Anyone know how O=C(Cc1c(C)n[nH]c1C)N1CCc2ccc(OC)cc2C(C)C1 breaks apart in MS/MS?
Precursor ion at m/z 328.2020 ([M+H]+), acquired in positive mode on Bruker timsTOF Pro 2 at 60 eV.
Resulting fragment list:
high [over 30%]: 109.0764 [C6H9N2+]. mid [5 to 30%]: 68.0500 [C4H6N+], 91.0548 [C7H7+], 105.0704 [C8H9+], 117.0703 [C9H9+], 121.0650 [C8H9O+], 135.0810 [C9H11O+], 145.0653 [C10H9O+], 160.0866 [C9H10N3+]. low [up to 5%]: 103.0545 [C8H7+], 115.0545 [C9H7+], 128.0620 [C10H8+], 129.0699 [C10H9+], 131.0496 [C9H7O+], 146.0724 [C8H8N3+].
Ion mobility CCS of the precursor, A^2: 176.7
